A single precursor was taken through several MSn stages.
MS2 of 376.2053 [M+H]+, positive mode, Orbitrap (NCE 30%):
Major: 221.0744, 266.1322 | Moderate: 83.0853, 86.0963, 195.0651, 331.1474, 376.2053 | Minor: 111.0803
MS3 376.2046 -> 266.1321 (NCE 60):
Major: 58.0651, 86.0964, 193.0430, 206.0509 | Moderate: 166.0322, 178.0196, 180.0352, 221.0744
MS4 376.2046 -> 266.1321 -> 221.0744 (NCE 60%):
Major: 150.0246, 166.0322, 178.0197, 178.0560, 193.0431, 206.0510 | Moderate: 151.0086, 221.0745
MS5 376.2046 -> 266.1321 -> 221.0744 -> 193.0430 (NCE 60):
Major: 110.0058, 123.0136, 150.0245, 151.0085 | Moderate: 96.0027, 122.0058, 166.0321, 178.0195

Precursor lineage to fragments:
C20H30N3O2S+ -(C7H10O)-> C13H20N3OS+ -(C2H7N)-> C11H13N2OS+ -(C2H4)-> C9H9N2OS+
Q: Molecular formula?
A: C20H29N3O2S
Q: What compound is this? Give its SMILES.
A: COc1ccc2sc(N(CCCN(C)C)C(=O)C3CCCCC3)nc2c1
